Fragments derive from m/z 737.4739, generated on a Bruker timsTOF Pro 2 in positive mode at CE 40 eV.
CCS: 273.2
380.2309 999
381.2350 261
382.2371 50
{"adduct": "[2M+Na]+", "neutral_mass": "357.2416", "formula": "C21H31N3O2", "fragments": "380.2309 C21H31N3NaO2+"}
